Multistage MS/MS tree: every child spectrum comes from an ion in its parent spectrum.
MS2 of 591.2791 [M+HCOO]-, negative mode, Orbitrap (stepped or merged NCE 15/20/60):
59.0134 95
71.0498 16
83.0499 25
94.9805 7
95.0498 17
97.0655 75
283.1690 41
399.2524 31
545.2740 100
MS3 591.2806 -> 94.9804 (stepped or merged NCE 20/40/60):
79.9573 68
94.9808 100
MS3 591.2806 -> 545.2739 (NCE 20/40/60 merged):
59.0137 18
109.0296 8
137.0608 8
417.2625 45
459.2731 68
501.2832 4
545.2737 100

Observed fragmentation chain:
C31H43O11- -(CH2O2)-> C30H41O9-
1. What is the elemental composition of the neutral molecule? C30H42O9
2. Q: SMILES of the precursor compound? CC(=O)OC1CC(OC(C)=O)C2(C)C(CC(O)C3(C)C2CCC2(C)C(C4=CC(=O)OC4O)CC4OC423)C1(C)C
